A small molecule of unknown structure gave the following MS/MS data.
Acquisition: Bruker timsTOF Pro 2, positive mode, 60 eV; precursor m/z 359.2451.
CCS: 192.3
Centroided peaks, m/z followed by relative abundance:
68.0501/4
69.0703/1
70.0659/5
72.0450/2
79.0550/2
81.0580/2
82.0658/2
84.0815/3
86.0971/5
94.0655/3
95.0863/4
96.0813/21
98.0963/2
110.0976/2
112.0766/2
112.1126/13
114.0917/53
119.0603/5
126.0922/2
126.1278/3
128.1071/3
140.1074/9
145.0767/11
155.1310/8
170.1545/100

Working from [M+H]+: M = 359.2451 - 1.0073 = 358.2378 Da.
22 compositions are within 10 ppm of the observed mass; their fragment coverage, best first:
C20H30N4O2 +2.6 ppm, 100%
C13H27FN10O +7.0 ppm, 96%
C13H30N10S +0.7 ppm, 94%
C15H28F2N8 -7.5 ppm, 94%
C18H29F3N4 +9.5 ppm, 94%
Best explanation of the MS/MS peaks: C20H30N4O2 (+2.6 ppm, RDBE 8).
Observed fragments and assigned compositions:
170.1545 C10H20NO+, loss of C10H11N3O
145.0767 C9H9N2+, loss of C11H22N2O2
140.1074 C8H14NO+, loss of C12H17N3O
119.0603 C7H7N2+, loss of C13H24N2O2
114.0917 C6H12NO+, loss of C14H19N3O
112.1126 C7H14N+, loss of C13H17N3O2
96.0813 C6H10N+, loss of C14H21N3O2
86.0971 C5H12N+, loss of C15H19N3O2
70.0659 C4H8N+, loss of C16H23N3O2
Bond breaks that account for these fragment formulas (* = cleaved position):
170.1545 *C(C(C)C)N1CC(C)OC(C)C1
145.0767 *Cc1cn2cccc(C)c2n1
119.0603 *c1cn2cccc(*)c2n1
114.0917 *N1CC(C)OC(C)C1
What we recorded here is 2-(2,6-dimethylmorpholin-4-yl)-3-methyl-N-({8-methylimidazo[1,2-a]pyridin-2-yl}methyl)butanamide, with formula C20H30N4O2 and SMILES Cc1cccn2cc(CNC(=O)C(C(C)C)N3CC(C)OC(C)C3)nc12.
